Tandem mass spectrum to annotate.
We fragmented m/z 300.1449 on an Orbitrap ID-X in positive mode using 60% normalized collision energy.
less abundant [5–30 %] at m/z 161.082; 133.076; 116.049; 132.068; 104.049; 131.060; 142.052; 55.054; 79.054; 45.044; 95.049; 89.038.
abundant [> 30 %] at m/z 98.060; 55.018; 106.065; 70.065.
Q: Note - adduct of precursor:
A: [M+H]+
Q: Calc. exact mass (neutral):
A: 299.1382
Q: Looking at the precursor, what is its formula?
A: C15H18N5O2+
Q: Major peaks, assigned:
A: 161.082 C8H9N4+, 106.065 C7H8N+, 98.060 C5H8NO+, 70.065 C4H8N+, 55.018 C3H3O+
Q: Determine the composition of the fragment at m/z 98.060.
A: C5H8NO+
Q: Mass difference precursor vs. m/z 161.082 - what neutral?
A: C7H9NO2
Q: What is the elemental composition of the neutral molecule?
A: C15H17N5O2
Q: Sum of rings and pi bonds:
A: 10
Q: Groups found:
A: amide; lactam; benzene ring
Q: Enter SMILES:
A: O=C(CC1CCCC(=O)N1)Nc1cn(-c2ccccc2)nn1
